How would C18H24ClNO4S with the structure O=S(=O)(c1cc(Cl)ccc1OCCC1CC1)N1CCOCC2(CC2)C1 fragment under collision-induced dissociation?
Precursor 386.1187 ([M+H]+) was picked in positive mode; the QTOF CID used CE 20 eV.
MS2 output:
{"mzs": [302.062,233.999,127.100,69.071,128.107,318.057,252.010], "intensities": [100,43,36,16,15,15,13]}
CCS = 182.9
